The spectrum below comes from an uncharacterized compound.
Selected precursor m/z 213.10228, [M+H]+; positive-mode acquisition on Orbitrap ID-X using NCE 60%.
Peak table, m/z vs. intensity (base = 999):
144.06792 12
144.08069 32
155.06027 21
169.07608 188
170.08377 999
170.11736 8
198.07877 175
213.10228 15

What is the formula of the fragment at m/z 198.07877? C12H10N2O+. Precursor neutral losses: CH3 (a methyl radical) to 198.07877. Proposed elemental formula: C13H12N2O. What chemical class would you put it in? Alkaloids and derivatives > Harmala alkaloids. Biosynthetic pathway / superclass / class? Alkaloids > Tryptophan alkaloids. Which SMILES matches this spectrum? c1cnc(C)c2[nH]c3cc(OC)ccc3c12. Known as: Harmine.
